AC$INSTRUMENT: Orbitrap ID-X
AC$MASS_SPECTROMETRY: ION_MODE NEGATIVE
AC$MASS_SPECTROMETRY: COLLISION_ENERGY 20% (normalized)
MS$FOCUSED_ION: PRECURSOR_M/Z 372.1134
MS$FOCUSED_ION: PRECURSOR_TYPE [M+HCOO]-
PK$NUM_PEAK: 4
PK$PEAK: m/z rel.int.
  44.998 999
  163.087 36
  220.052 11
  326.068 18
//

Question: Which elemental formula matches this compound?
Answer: C16H17N5OS
Question: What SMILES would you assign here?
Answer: CN(C)c1cccc(C(=O)NCc2cn(-c3ccsc3)nn2)c1
